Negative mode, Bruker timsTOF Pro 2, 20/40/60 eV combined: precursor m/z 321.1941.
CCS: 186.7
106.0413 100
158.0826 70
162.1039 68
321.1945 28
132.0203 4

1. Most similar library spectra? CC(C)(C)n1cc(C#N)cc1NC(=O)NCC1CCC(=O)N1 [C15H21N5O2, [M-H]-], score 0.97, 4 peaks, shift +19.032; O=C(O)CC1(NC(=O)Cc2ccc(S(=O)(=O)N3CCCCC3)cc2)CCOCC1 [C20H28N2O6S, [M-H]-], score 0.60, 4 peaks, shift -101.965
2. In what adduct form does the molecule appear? [M-H]-
3. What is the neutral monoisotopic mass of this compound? 322.2005
4. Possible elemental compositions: C16H26N4O3 (+2.7 ppm), C14H23FN8 (-4.9 ppm), C11H27ClN8O (+5.4 ppm), C9H23FN10O2 (+7.5 ppm), C16H29ClF2N2 (+8.2 ppm); 17 CHNOPSFCl formulas within 10 ppm
5. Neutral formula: C16H26N4O3
6. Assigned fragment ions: 162.1039 C9H12N3-, 158.0826 C7H12NO3-, 132.0203 C6H2N3O-, 106.0413 C5H4N3-
7. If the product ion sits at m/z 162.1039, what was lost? C7H13NO3
8. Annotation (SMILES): COCCC(C)(O)CNC(=O)Nc1cc(C#N)cn1C(C)(C)C
